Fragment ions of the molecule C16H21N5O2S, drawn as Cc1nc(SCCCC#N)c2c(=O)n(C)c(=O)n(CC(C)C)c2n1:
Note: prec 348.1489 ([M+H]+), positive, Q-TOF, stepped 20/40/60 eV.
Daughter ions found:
| m/z | rel. int. |
|---|---|
| 68.0133 | 3 |
| 69.0085 | 4 |
| 84.9745 | 3 |
| 126.9966 | 6 |
| 141.0362 | 3 |
| 152.9760 | 6 |
| 167.0155 | 2 |
| 167.0394 | 4 |
| 168.0232 | 14 |
| 181.0548 | 2 |
| 194.0028 | 30 |
| 196.0014 | 2 |
| 207.0342 | 2 |
| 224.0370 | 12 |
| 225.0451 | 71 |
| 227.0418 | 4 |
| 235.0657 | 6 |
| 292.0868 | 32 |
| 294.0852 | 3 |
| 348.1496 | 100 |
